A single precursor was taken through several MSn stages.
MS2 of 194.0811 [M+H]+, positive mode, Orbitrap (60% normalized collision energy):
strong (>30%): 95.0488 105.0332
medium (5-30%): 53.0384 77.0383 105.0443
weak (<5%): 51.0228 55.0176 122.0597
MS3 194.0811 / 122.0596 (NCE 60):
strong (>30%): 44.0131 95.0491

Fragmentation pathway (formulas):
C10H12NO3+, minus C3H4O2 gives C7H8NO+
Formula	C10H11NO3
Class	Benzenoids > Benzene and substituted derivatives
Smiles	O=C(O)CCNC(=O)c1ccccc1
Name	Betamipron
